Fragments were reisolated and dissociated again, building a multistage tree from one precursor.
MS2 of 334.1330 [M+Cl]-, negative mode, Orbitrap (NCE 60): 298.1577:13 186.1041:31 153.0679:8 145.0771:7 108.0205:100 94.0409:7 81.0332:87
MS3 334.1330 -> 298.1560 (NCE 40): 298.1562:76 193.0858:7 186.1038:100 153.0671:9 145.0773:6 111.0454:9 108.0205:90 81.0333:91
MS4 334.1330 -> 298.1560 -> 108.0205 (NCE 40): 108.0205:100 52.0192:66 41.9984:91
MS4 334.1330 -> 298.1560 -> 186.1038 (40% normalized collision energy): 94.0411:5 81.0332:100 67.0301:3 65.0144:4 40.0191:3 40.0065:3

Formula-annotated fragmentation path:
C17H21ClN3O2- -(ClH)-> C17H20N3O2- -(C13H18O)-> C4H2N3O-
C17H21ClN3O2- -(ClH)-> C17H20N3O2- -(C6H8O2)-> C11H12N3-
formula: C17H21N3O2
smiles: Cc1cccc(Cn2nccc2NC(=O)C2CCOCC2)c1
